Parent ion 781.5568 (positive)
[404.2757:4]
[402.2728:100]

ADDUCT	[2M+Na]+
FORMULA	C21H37N3O3
INSTRUMENT	Bruker timsTOF Pro 2
COLLISION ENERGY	60 eV
CCS	286.5
